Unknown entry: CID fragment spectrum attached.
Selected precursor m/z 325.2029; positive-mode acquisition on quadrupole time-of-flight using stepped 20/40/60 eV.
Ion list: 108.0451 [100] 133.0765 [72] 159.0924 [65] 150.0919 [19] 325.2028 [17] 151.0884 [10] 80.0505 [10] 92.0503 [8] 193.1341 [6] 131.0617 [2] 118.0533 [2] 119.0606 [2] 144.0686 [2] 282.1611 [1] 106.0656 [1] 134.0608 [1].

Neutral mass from [M+H]+: 325.2029 - 1.0073 = 324.1956 Da.
Candidates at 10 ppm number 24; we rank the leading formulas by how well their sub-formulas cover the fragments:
C16H25FN4O2 -1.6 ppm, 100%
C19H24N4O +1.9 ppm, 100%
C17H29N2O2P -3.2 ppm, 100%
C16H28N4OS -8.5 ppm, 100%
Parsimony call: C19H24N4O (+1.9 ppm, RDBE 10) beats C16H25FN4O2, which covers the fragments equally but needs more heteroatom kinds.
Which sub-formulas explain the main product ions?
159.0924 C10H11N2+, loss of C9H14N2O
151.0884 C8H11N2O+, loss of C11H14N2
150.0919 C9H12NO+, loss of C10H13N3
133.0765 C8H9N2+, loss of C11H16N2O
108.0451 C6H6NO+, loss of C13H19N3
92.0503 C6H6N+, loss of C13H19N3O
80.0505 C5H6N+, loss of C14H19N3O
Substructure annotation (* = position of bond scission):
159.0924 *C(C)c1nc2ccccc2n1C
150.0919 *Cc1ccc(OC(C)C)nc1
133.0765 *c1nc2ccccc2n1C
108.0451 *Cc1ccc(O*)nc1
Assigned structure CC(C)Oc1ccc(CNC(C)c2nc3ccccc3n2C)cn1; molecular formula C19H24N4O.
